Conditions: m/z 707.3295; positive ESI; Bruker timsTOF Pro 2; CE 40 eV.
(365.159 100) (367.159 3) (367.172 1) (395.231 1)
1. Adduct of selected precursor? [2M+Na]+
2. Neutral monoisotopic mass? 342.1692
3. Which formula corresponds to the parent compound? C18H22N4O3
4. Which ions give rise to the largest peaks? 365.159 C18H22N4NaO3+
